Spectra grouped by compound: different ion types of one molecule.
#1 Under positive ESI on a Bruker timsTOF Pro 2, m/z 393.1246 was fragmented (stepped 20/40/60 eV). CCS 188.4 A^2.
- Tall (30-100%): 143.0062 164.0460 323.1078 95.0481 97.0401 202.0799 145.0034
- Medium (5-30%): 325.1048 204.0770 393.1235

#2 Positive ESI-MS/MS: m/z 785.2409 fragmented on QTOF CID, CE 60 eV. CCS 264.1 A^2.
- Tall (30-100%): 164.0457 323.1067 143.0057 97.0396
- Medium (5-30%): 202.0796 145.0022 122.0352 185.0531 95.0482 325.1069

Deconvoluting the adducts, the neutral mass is 392.1173 from 393.1246 as [M+H]+; 392.1168 from 785.2409 as [2M+H]+.
1. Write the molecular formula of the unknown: C17H18ClFN6O2
2. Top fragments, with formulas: from the [2M+H]+ precursor, 122.0352 C5H4N3O+, 97.0396 C4H5N2O+
3. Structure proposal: Cc1nc(Cn2cc(C(=O)NCC(C)(C)c3cccc(Cl)c3F)nn2)no1
